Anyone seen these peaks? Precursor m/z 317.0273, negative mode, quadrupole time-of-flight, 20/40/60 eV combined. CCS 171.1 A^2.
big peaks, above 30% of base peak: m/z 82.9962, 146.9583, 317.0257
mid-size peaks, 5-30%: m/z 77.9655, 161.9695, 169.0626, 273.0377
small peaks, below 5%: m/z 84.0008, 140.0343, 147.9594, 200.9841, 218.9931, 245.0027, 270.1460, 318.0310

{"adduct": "[M-H]-", "formula": "C11H14N2O5S2", "smiles": "O=C(CNS(=O)(=O)c1cccs1)NC1CC(C(=O)O)C1"}
